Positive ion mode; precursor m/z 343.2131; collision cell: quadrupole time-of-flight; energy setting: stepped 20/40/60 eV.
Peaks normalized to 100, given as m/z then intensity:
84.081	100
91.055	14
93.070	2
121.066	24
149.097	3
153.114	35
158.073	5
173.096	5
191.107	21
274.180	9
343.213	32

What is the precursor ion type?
[M+H]+
Empirical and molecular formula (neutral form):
C19H26N4O2
What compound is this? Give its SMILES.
COc1ccccc1CC(C)CC(=O)N1CCCC(n2cncn2)C1
